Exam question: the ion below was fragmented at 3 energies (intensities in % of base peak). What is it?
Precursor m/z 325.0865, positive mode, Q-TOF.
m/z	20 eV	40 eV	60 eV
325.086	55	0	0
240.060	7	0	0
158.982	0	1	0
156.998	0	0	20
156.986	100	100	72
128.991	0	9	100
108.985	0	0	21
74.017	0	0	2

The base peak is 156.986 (C7H3ClFO+) when the collision energy is low and 128.991 (C6H3ClF+) when it is high.
{"adduct": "[M+H]+", "fragments": "156.986 C7H3ClFO+; 128.991 C6H3ClF+; 108.985 C6H2Cl+", "formula": "C14H14ClFN4O2", "smiles": "O=C(c1ccc(F)cc1Cl)N1CCC(n2cn[nH]c2=O)CC1"}
